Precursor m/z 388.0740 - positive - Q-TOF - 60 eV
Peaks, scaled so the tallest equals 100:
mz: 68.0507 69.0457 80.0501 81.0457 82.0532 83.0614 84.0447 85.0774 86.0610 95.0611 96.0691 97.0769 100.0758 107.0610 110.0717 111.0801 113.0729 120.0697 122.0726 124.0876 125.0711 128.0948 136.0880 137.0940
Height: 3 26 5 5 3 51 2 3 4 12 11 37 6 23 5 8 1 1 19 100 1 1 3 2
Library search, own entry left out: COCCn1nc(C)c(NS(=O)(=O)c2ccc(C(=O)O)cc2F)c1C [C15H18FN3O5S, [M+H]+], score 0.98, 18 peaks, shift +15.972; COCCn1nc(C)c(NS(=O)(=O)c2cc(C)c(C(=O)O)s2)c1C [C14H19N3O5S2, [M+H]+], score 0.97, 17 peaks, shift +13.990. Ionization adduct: [M+H]+. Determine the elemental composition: C15H18ClN3O5S. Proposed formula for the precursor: C15H19ClN3O5S+. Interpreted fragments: 124.0876 C6H10N3+; 107.0610 C6H7N2+; 97.0769 C5H9N2+. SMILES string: COCCn1nc(C)c(NS(=O)(=O)c2ccc(C(=O)O)c(Cl)c2)c1C.
